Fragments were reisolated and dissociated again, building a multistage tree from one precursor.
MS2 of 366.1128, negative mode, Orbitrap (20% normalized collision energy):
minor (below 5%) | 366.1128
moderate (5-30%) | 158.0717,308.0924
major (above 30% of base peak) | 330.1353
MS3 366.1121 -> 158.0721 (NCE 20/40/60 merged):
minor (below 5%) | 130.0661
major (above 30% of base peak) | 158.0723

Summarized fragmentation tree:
C19H17ClN5O- -(C10H9ClN2O)-> C9H8N3-
How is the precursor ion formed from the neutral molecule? [M+Cl]-
Based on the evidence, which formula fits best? C19H17N5O
What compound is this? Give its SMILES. Cc1cc(-c2ccncc2)nn1CCNC(=O)c1cccc(C#N)c1
